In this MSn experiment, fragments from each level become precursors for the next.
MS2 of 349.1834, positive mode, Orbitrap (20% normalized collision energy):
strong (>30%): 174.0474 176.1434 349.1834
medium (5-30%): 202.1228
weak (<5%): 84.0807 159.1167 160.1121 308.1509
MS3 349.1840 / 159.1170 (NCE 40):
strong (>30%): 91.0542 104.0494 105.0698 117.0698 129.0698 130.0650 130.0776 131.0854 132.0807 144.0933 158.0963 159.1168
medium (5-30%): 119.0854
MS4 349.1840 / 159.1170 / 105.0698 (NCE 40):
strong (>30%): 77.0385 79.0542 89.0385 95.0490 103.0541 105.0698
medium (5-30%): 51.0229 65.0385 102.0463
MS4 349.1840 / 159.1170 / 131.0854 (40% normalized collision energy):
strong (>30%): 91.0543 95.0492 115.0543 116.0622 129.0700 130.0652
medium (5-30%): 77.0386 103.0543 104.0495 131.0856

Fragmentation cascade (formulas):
C18H23F2N4O+, minus C6H8F2N4O gives C12H15+, minus C4H6 gives C8H9+
C18H23F2N4O+, minus C6H8F2N4O gives C12H15+, minus C2H4 gives C10H11+
1. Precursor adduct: [M+H]+
2. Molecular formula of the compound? C18H22F2N4O
3. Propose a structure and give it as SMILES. c1(C2CCN(C(=O)Nc3ccn(CC(F)F)n3)CC2)ccccc1C
